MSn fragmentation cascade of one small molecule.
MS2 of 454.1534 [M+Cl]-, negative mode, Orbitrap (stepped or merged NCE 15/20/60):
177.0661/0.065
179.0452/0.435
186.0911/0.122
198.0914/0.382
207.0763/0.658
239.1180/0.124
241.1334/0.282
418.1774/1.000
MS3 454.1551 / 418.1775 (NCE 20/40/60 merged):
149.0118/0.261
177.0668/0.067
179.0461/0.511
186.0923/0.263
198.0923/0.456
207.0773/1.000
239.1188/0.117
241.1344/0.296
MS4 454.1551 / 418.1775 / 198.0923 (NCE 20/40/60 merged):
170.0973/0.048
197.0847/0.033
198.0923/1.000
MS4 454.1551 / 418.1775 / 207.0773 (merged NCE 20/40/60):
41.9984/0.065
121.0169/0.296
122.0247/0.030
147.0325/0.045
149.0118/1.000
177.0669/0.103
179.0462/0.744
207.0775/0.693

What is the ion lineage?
C24H25ClN3O4-, minus ClH gives C24H24N3O4-, minus C11H12N2O3 gives C13H12NO-
C24H25ClN3O4-, minus ClH gives C24H24N3O4-, minus C14H13NO gives C10H11N2O3-
{"formula": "C24H25N3O4", "smiles": "Cc1cc(C)c2[nH]c3c(c(=O)c2c1)CN(CC(=O)Nc1ccc2c(c1)OCCO2)CC3"}
